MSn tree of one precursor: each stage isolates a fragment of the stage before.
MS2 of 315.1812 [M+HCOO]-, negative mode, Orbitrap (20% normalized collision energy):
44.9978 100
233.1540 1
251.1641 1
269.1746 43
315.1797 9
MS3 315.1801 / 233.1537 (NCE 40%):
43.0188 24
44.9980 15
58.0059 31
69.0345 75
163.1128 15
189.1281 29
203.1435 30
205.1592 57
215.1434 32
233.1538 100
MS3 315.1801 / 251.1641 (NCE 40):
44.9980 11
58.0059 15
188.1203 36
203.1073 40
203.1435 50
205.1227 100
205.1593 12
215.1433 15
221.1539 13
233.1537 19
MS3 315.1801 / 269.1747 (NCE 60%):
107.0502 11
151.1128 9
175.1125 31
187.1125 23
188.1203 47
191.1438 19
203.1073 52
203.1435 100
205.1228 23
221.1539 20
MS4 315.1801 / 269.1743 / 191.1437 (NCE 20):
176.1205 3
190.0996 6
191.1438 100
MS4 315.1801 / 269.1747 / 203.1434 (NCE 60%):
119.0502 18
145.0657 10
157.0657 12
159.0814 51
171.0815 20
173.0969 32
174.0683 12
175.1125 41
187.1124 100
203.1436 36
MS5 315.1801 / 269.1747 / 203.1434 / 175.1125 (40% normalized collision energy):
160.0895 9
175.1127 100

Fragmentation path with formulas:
C16H27O6-, minus CH6O4 gives C15H21O2-
C16H27O6-, minus CH4O3 gives C15H23O3-
C16H27O6-, minus CH2O2 gives C15H25O4-, minus C2H6O3 gives C13H19O-
C16H27O6-, minus CH2O2 gives C15H25O4-, minus CH6O3 gives C14H19O-, minus C2H4 gives C12H15O-
Formula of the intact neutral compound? C15H26O4. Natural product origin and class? Terpenoids; Sesquiterpenoids. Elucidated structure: CC1(C)CCCC2(C)C1C(O)C=C(CO)C2(O)CO. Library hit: 12-Hydroxy-6-epi-albrassitriol. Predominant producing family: Trichocomaceae.
